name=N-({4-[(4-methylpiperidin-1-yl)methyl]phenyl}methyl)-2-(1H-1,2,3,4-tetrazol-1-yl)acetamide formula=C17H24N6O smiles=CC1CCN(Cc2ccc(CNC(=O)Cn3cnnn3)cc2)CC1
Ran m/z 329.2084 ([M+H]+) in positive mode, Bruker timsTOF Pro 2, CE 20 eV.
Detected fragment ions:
329.2083 999 C17H25N6O+
202.0984 760
301.2031 325
145.0769 118 C9H9N2+
174.1036 92
91.0547 84 C7H7+
202.1598 81 C14H20N+
185.0723 65
175.0898 55
98.0968 33 C6H12N+
100.1125 28 C6H14N+
CCS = 170.9
